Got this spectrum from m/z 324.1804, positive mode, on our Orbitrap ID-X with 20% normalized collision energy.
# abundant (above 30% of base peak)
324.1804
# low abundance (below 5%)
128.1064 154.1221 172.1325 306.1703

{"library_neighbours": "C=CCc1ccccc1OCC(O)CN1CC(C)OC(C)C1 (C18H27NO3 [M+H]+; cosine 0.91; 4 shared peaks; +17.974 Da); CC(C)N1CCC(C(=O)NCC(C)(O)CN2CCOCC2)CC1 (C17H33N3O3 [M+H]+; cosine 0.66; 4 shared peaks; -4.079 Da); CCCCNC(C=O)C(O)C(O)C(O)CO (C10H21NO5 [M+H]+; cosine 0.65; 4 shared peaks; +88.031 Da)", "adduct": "[M+H]+", "formula": "C17H25NO5", "precursor_ion": "C17H26NO5+", "rdbe": "6", "smiles": "COC(=O)c1ccc(OCC(O)CN2CC(C)OC(C)C2)cc1"}
